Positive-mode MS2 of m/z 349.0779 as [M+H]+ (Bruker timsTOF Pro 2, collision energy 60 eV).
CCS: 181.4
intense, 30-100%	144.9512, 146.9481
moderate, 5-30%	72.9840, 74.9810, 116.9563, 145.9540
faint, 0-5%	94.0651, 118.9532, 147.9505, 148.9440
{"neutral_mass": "348.0699", "candidate_formulas": "C17H17ClN2O2S (+2.0 ppm), C10H11F3N8OS (-6.4 ppm), C9H14FN8O2PS (+6.9 ppm), C14H21ClN2O2S2 (-7.7 ppm); 116 CHNOPSFCl formulas within 10 ppm", "formula": "C17H17ClN2O2S", "smiles": "O=C(Nc1ccccc1)C1CCN(C(=O)c2ccc(Cl)s2)CC1"}
